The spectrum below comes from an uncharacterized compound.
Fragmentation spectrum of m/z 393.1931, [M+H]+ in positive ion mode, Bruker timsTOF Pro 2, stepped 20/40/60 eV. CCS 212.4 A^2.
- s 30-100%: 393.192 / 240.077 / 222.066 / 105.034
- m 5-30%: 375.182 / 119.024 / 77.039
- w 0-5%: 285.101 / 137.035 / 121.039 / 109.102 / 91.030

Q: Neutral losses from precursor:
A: H2O (water) to 375.182
Q: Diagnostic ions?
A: 105.034 = benzoyl, 77.039 = phenyl
Q: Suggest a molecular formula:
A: C22H24N4O3
Q: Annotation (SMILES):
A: O=C(NCCC1=CCCCC1)C(=O)Nc1ccc(NC(=O)c2ccccc2)nc1
